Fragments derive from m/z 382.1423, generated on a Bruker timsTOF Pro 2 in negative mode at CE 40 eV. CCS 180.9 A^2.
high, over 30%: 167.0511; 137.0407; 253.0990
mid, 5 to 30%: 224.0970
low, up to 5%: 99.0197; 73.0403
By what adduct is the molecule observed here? [M+HCOO]-. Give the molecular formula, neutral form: C16H20FN3O4. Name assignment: 2-[(cyclopropylcarbamoyl)amino]-N-[2-(6-fluoro-2,4-dihydro-1,3-benzodioxin-8-yl)ethyl]acetamide. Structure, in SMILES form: N(CCc1cc(F)cc2c1OCOC2)C(=O)CNC(=O)NC1CC1.
